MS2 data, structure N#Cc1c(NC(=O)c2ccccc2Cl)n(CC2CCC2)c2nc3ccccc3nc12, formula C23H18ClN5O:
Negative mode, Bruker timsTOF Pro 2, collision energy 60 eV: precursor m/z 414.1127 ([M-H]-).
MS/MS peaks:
180.044	5
193.052	7 = C11H5N4-
208.039	8
219.069	5
231.068	5 = C14H7N4-
234.043	100
249.079	8
274.074	8
310.075	64
323.083	6
344.034	5 = C18H7ClN5O-
386.083	5 = C21H13ClN5O-
CCS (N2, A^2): 201.6
